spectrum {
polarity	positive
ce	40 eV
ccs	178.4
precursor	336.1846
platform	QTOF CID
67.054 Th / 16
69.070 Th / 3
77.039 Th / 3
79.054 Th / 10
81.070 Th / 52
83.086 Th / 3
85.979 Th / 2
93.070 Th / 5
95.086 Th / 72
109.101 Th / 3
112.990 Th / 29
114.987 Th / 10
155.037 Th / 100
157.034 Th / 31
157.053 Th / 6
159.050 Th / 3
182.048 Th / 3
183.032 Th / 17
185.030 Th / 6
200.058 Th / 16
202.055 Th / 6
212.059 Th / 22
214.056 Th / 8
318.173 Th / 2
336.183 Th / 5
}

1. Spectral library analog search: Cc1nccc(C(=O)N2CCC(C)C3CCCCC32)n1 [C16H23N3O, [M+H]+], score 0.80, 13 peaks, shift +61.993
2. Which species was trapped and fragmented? [M+H]+
3. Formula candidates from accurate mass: C18H26ClN3O (+2.6 ppm), C16H30FNOS2 (+6.1 ppm), C19H29NS2 (+9.5 ppm), C8H21F4N9O (-9.5 ppm); 28 CHNOPSFCl formulas within 10 ppm
4. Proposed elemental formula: C18H26ClN3O
5. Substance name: 1-[5-chloro-2-(propan-2-yl)pyrimidine-4-carbonyl]-decahydro-1H-1-benzazepine
6. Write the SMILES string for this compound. CC(C)c1ncc(Cl)c(C(=O)N2CCCCC3CCCCC32)n1
